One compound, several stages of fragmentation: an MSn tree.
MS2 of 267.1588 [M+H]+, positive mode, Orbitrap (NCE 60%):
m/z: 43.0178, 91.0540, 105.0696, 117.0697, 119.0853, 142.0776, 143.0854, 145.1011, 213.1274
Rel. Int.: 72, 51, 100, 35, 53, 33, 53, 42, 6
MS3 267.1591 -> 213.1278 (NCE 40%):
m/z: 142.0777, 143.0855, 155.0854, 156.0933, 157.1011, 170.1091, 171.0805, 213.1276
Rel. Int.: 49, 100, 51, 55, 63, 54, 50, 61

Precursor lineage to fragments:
C15H23O4+ -(H6O3)-> C15H17O+
{"formula": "C15H22O4", "smiles": "CC1(O)CCC2C1CC1=C(C)C(=O)OC1CC2(C)O", "name": "Zedoalactone c", "reported_from": "Curcuma zedoaria, Curcuma phaeocaulis, Curcuma aeruginosa"}
